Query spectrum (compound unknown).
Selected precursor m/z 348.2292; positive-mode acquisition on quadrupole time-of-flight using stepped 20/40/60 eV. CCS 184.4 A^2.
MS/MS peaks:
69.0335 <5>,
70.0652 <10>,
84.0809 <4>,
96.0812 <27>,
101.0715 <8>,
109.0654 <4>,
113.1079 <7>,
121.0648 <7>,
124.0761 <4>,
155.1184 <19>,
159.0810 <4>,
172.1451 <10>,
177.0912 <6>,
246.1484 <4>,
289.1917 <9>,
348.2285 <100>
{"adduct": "[M+H]+", "fragments": "289.1917 C17H25N2O2+; 172.1451 C8H18N3O+; 155.1184 C8H15N2O+; 121.0648 C8H9O+; 113.1079 C6H13N2+; 101.0715 C4H9N2O+; 96.0812 C6H10N+; 70.0652 C4H8N+", "formula": "C19H29N3O3", "smiles": "CNC(=O)CN1CCC(NC(=O)CCCOc2cccc(C)c2)CC1"}
